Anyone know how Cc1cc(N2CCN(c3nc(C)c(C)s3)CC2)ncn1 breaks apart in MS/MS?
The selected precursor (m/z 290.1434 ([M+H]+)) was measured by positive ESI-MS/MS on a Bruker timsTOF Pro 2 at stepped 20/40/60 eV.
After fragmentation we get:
abundant (over 30%): 136.0872 [C7H10N3+]	290.1434 [C14H20N5S+]
less abundant (5 to 30%): 109.0767	155.0639 [C7H11N2S+]	162.1030 [C9H12N3+]	181.0802 [C9H13N2S+]
